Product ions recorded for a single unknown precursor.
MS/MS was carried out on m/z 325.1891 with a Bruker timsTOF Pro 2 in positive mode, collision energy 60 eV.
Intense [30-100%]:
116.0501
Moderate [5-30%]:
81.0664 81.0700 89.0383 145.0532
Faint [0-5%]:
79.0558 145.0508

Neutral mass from [M+Na]+: 325.1891 - 22.9892 = 302.1999 Da.
Formula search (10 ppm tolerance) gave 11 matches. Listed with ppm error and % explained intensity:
C11H26N8S -0.8 ppm, 91%
C18H26N2O2 +1.5 ppm, 100%
C15H27FN2O3 -2.3 ppm, 93%
C15H30N2O2S -9.7 ppm, 93%
The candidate C18H26N2O2 wins on explained fragment intensity; error +1.5 ppm, RDBE 7.
How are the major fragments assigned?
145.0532 C9H7NO+, loss of C9H19NNaO
116.0501 C8H6N+, loss of C10H20NNaO2
89.0383 C7H5+, loss of C11H21N2NaO2
81.0700 C6H9+, loss of C12H17N2NaO2
79.0558 C6H7+, loss of C12H19N2NaO2
Possible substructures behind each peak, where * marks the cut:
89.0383 *Cc1ccccc1*
79.0558 *c1ccccc1*
Match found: C18H26N2O2 / CC(O)C1CCN(C(=O)NC2CCCCc3ccccc32)C1
